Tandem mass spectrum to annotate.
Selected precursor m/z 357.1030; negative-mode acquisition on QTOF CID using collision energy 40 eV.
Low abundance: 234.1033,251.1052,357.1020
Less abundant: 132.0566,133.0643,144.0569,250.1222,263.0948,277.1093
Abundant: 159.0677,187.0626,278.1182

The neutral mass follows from [M-H]- as 357.1030 + 1.0073 = 358.1103 Da.
Taking C17H18N4O3S from the 103 candidates at 10 ppm (+0.9 ppm error, RDBE 11).
Peak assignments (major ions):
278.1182 C16H14N4O-, loss of CH3O2S
277.1093 C16H13N4O-, loss of CH4O2S
263.0948 C15H11N4O-, loss of C2H6O2S
187.0626 C9H7N4O-, loss of C8H10O2S
159.0677 C8H7N4-, loss of C9H10O3S
144.0569 C8H6N3-, loss of C9H11NO3S
132.0566 C7H6N3-, loss of C10H11NO3S
Substructures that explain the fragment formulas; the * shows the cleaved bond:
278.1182 *Cc1cccc(C(=O)Nc2ncnc3[nH]c(C)c(C)c23)c1
277.1093 *Cc1cccc(C(=O)Nc2ncnc3[nH]c(C)c(C)c23)c1
263.0948 *c1cccc(C(=O)Nc2ncnc3[nH]c(C)c(C)c23)c1
187.0626 *C(=O)Nc1ncnc2[nH]c(C)c(C)c12
Matched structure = N-{5,6-dimethyl-7H-pyrrolo[2,3-d]pyrimidin-4-yl}-3-(methanesulfonylmethyl)benzamide, C17H18N4O3S, Cc1[nH]c2ncnc(NC(=O)c3cccc(CS(C)(=O)=O)c3)c2c1C
